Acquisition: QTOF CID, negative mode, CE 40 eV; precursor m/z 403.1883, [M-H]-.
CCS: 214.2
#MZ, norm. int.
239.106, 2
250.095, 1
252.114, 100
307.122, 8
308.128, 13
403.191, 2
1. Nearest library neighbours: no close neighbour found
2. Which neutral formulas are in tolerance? C22H24N6O2 (-1.2 ppm), C16H28F4N2O5 (+5.3 ppm), C17H32N4O3S2 (+9.9 ppm); 108 CHNOPSFCl formulas within 10 ppm
3. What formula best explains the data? C22H24N6O2
4. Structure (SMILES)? Cc1ccc(NC(=O)c2ccc(NCc3nccn3C)cc2)cc1N1CCNC1=O
